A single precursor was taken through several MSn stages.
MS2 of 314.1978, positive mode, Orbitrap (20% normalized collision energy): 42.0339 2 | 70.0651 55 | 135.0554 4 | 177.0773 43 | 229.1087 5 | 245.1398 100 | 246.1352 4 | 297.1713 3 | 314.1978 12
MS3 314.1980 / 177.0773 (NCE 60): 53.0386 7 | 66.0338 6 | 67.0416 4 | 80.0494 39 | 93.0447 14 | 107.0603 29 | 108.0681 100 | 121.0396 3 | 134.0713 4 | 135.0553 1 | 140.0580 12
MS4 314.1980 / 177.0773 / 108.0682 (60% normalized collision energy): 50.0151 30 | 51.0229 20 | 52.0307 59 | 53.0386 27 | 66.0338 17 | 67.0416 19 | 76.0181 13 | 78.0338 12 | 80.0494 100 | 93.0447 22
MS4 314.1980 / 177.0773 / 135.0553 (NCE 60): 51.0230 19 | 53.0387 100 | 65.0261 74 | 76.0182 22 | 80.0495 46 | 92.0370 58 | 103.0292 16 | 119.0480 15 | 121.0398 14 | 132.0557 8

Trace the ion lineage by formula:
C17H24N5O+, minus C9H15N gives C8H9N4O+, minus C2HN2O gives C6H8N2+
C17H24N5O+, minus C9H15N gives C8H9N4O+, minus CH2N2 gives C7H7N2O+
Adduct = [M+H]+
Formula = C17H23N5O
Smiles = CN(c1cc(-c2nc(C3(N)CCC3)no2)ccn1)C1CCCC1
